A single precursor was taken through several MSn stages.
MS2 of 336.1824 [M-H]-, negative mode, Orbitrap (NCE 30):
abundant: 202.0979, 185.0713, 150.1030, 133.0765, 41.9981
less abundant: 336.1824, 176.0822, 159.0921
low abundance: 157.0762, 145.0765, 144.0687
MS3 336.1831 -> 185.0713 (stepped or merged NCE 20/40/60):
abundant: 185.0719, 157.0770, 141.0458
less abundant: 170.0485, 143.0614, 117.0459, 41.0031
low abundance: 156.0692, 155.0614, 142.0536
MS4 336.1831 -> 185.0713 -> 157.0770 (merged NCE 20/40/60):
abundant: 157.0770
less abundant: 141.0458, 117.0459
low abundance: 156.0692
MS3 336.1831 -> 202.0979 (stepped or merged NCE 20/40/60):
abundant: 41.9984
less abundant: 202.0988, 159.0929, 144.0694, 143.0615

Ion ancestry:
C19H22N5O- -(C8H13N3)-> C11H9N2O- -(CO)-> C10H9N2-
C19H22N5O- -(C8H10N2)-> C11H12N3O-
{"formula": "C19H23N5O", "smiles": "CCc1nc2ccccc2n1CC(=O)N1CCCCC1c1ncc[nH]1"}
